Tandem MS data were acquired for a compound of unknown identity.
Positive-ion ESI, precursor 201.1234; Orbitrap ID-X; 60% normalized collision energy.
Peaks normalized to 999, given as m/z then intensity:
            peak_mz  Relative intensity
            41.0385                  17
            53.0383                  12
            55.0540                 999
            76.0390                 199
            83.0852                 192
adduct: [M+H]+
formula: C9H16N2O3
smiles: N(CC(=O)O)C(=O)NC1CCCCC1
name: N-[(CYCLOHEXYLAMINO)CARBONYL]GLYCINE
